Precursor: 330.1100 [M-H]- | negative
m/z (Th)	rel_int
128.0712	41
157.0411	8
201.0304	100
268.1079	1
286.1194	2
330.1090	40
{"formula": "C16H17N3O5", "smiles": "CC1(C(=O)O)CCN(C(=O)Cn2c(=O)[nH]c3ccccc3c2=O)C1", "instrument": "Bruker timsTOF Pro 2", "collision_energy": "20 eV", "ccs": "177.6"}
